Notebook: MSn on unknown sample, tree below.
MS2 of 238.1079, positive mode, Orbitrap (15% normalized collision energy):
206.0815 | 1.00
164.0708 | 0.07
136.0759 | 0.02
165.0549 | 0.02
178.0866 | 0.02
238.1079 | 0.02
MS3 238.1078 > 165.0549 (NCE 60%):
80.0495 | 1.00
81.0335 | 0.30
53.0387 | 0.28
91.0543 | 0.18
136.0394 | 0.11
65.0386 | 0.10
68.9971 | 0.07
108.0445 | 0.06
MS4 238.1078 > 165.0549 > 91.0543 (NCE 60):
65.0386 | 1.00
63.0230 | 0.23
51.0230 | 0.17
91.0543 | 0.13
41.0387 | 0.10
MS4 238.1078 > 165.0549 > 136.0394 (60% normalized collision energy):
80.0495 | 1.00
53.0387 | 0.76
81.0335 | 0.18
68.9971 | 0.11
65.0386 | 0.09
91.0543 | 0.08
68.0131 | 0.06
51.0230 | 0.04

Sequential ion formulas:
C12H16NO4+ -(C3H7NO)-> C9H9O3+ -(C2H2O3)-> C7H7+
{"adduct": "[M+H]+", "formula": "C12H15NO4", "smiles": "CC(=O)Nc1ccc(C(=O)OC)c(OCC)c1", "name": "Ethopabate"}
